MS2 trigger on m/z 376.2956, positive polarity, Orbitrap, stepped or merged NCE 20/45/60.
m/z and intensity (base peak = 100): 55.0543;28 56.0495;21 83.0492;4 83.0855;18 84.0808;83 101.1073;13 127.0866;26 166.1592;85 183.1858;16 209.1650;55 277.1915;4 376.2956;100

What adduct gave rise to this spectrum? [M+H]+
Molecular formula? C22H37N3O2
Tentative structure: C1CCC2(C1)C(NC(=O)NC1CCN(C3CCCCC3)CC1)C1CCOC12
